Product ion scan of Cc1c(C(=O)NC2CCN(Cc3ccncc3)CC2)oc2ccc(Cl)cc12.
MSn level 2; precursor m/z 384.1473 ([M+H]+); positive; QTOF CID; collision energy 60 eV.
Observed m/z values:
80.0498 | 33 (C5H6N+)
92.0499 | 35 (C6H6N+)
93.0573 | 9 (C6H7N+)
94.0661 | 4 (C6H8N+)
101.0391 | 6 (C8H5+)
102.0466 | 7 (C8H6+)
106.0654 | 4 (C7H8N+)
119.0604 | 2 (C7H7N2+)
121.0761 | 4 (C7H9N2+)
130.0667 | 2 (C9H8N+)
137.0162 | 17 (C8H6Cl+)
147.1050 | 2 (C10H13N+)
148.1120 | 2 (C10H14N+)
149.0163 | 3 (C9H6Cl+)
165.0113 | 5 (C9H6ClO+)
175.1240 | 9
193.0066 | 100 (C10H6ClO2+)
Collision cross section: 212.0
